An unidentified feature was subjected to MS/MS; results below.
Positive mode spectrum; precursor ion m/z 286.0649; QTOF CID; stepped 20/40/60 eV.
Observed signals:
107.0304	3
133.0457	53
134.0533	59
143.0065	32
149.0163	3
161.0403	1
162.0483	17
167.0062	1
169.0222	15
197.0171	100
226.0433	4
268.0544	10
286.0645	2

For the [M+H]+ case the neutral comes to 286.0649 - 1.0073 = 285.0576 Da.
Accurate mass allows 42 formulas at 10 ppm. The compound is C13H13ClFNO3 (+2.9 ppm, 7 rings plus double bonds).
Major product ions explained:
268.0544 C13H12ClFNO2+, loss of water (H2O)
226.0433 C11H10ClFNO+, loss of acetic acid (C2H4O2)
197.0171 C10H7ClFO+, loss of C3H7NO2
169.0222 C9H7ClF+, loss of C4H7NO3
143.0065 C7H5ClF+, loss of C6H9NO3
134.0533 C9H7F+, loss of C4H7ClNO3
133.0457 C9H6F+, loss of C4H8ClNO3
Likely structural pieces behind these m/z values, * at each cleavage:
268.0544 *C(=O)CCNC(=O)C1CC1c1c(F)cccc1Cl
226.0433 *CNC(=O)C1CC1c1c(F)cccc1Cl
197.0171 *C(=O)C1CC1c1c(F)cccc1Cl
169.0222 *C1CC1c1c(F)cccc1Cl
Everything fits O=C(O)CCNC(=O)C1CC1c1c(F)cccc1Cl, a C13H13ClFNO3 molecule.
Record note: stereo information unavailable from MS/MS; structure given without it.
